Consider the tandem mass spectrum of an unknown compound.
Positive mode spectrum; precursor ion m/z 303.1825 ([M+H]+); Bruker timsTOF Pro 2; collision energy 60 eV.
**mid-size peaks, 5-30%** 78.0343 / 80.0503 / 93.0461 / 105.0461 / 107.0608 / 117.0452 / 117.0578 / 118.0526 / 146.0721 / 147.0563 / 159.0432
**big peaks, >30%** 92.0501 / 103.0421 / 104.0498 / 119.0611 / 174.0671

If [M+H]+ is correct, the neutral compound is 303.1825 - 1.0073 = 302.1752 Da.
Searched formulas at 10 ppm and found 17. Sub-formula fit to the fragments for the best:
C9H22N10S +0.9 ppm, 54%
C16H22N4O2 +3.1 ppm, 90%
C11H23ClN8 +6.0 ppm, 48%
C9H19FN10O +8.2 ppm, 69%
C11H20F2N8 -8.9 ppm, 54%
C16H22N4O2 explains the most fragment signal, so it is taken as the formula (+3.1 ppm, 8 rings plus double bonds).
Product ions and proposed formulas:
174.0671 C9H8N3O+, loss of C7H15NO
117.0452 C7H5N2+, loss of C9H18N2O2
104.0498 C7H6N+, loss of C9H17N3O2
103.0421 C7H5N+, loss of C9H18N3O2
93.0461 C5H5N2+, loss of C11H18N2O2
92.0501 C6H6N+, loss of C10H17N3O2
80.0503 C5H6N+, loss of C11H17N3O2
Fragment-to-structure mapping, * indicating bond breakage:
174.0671 *C(=O)c1cnn(C)c1-n1cccc1
80.0503 *C1CCCN(*)C1
Identified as COCC1CCCN(C(=O)c2cnn(C)c2-n2cccc2)C1 (molecular formula C16H22N4O2).
